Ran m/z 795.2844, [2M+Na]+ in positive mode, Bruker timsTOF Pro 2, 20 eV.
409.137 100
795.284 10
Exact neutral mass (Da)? 386.1478. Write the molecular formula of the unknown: C20H22N2O6. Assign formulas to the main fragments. 409.137 C20H22N2NaO6+.
